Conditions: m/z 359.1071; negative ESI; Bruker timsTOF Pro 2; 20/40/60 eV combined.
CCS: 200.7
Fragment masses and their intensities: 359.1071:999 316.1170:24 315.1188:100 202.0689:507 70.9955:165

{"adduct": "[M-H]-", "neutral_mass": "360.1144", "precursor_ion": "C18H19N2O4S-", "fragments": "315.1188 C17H19N2O2S-; 202.0689 C12H12NS-", "neutral_losses": "CO2 (carbon dioxide) to 315.1188", "formula": "C18H20N2O4S", "rdbe": "10", "groups": "carboxylic acid, amide, benzene ring, morpholine, thiazole", "smiles": "c1cc(-c2nc(C)c(C(=O)N3CCOC(C(=O)O)C3)s2)ccc1CC"}
